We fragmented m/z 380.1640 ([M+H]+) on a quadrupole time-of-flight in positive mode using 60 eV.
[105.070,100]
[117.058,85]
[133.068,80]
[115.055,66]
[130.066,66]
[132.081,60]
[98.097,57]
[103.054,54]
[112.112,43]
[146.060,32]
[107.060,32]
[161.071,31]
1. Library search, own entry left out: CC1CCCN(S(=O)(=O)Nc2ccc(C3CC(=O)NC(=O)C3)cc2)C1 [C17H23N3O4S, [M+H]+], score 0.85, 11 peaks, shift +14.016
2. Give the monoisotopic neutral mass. 379.1566
3. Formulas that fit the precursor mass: C18H25N3O4S (+0.4 ppm), C13H20F3N7O3 (-3.3 ppm), C16H24F3N3O2S (+6.8 ppm), C13H23ClFN7O3 (+8.5 ppm); 86 CHNOPSFCl formulas within 10 ppm
4. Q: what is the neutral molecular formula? C18H25N3O4S
5. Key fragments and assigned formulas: 117.058 C8H7N+, 115.055 C9H7+, 105.070 C8H9+
6. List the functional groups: imide, aniline nitrogen, sulfonamide, benzene ring, piperidine
7. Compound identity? N-[4-(2,6-dioxopiperidin-4-yl)phenyl]-3,5-dimethylpiperidine-1-sulfonamide
8. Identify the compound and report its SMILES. c1(NS(=O)(=O)N2CC(C)CC(C)C2)ccc(C2CC(=O)NC(=O)C2)cc1
